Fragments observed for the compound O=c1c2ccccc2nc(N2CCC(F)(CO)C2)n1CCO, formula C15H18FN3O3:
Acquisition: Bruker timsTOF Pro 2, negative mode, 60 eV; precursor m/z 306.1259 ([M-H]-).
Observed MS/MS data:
ion at 78.035, 256 C5H4N-
ion at 96.045, 85 C5H6NO-
ion at 116.038, 185 C7H4N2-
ion at 145.041, 187 C8H5N2O-
ion at 160.028, 75
ion at 161.036, 1000
ion at 174.043, 76
ion at 187.052, 42
Collision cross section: 165.6
